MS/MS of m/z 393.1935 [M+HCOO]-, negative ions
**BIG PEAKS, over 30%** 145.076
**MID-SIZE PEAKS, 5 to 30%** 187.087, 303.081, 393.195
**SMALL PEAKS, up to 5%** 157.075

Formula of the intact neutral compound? C21H24N4O. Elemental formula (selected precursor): C22H25N4O3-. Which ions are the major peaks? 187.087 C11H11N2O-; 157.075 C10H9N2-; 145.076 C9H9N2-. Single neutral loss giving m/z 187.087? C11H14N2O2. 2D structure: CCc1nc2ccccc2n1CC(O)Cn1cnc2cc(C)c(C)cc21. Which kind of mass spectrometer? Bruker timsTOF Pro 2. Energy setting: 20/40/60 eV combined. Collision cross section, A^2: 195.8.
